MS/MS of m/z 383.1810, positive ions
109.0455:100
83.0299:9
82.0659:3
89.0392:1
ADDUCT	[M+H]+
NEUTRAL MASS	382.1726
CANDIDATE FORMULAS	C12H27N6O6P (+2.0 ppm), C16H26ClF3N4O (-2.6 ppm), C19H27FN2O3S (+2.8 ppm), C12H27F4N4O3P (-5.1 ppm), C24H27FOS (-7.7 ppm); 86 CHNOPSFCl formulas within 10 ppm
FORMULA	C19H27FN2O3S
SMILES	O=C(CS(=O)(=O)C1CCCC1)NC1CCN(Cc2ccc(F)cc2)CC1
INSTRUMENT	Bruker timsTOF Pro 2
COLLISION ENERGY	60 eV
CCS	189.4
